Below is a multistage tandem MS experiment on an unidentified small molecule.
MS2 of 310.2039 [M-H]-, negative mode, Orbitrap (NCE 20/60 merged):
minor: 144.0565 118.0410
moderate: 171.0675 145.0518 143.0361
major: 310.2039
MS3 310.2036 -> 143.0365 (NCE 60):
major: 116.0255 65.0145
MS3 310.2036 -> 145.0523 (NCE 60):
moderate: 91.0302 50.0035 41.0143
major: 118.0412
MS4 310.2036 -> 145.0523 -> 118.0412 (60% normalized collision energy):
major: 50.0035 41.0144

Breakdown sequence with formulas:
C18H24N5- -(C11H21N)-> C7H3N4-
C18H24N5- -(C11H19N)-> C7H5N4- -(CHN)-> C6H4N3-
{"formula": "C18H25N5", "smiles": "c1cc2c(NC3CCN(CC4CCCC4)CC3)ncnc2cn1"}
